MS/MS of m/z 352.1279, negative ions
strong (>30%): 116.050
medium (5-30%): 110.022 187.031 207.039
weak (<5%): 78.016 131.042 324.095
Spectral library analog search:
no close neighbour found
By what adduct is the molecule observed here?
[M-H]-
What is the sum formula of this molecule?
C17H18F3N3O2
What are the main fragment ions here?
207.039 C7H6F3N2O2-; 116.050 C8H6N-; 110.022 C3H3F3N-
SMILES:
CCn1c(C(=O)NC2CCN(CC(F)(F)F)C2=O)cc2ccccc21
So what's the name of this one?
1-ethyl-N-[2-oxo-1-(2,2,2-trifluoroethyl)pyrrolidin-3-yl]-1H-indole-2-carboxamide
Which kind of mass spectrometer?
Bruker timsTOF Pro 2
Which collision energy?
40 eV
Collision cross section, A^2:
181.2
